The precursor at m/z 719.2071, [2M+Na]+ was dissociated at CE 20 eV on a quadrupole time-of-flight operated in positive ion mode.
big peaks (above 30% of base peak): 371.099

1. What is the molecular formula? C18H15F3N2O2
